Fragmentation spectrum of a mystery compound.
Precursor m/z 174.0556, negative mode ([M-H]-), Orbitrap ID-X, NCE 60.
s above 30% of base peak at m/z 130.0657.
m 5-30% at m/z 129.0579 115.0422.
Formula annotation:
C10H9NO2
SMILES:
Cc1cccc2[nH]cc(C(=O)O)c12
